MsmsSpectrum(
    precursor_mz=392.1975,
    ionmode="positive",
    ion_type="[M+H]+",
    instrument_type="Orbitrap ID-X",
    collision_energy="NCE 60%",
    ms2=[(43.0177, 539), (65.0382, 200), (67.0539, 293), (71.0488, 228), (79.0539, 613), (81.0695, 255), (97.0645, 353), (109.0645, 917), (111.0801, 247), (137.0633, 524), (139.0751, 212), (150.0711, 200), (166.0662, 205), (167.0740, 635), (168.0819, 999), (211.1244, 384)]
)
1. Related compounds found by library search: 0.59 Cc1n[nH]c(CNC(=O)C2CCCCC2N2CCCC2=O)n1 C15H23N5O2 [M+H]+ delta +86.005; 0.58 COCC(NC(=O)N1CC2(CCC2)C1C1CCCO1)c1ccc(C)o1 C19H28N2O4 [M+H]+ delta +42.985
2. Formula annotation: C20H26FN3O4
3. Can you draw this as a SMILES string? COCC(NC(=O)N1CCN(c2ccc(F)c(OC)c2)CC1)c1ccc(C)o1
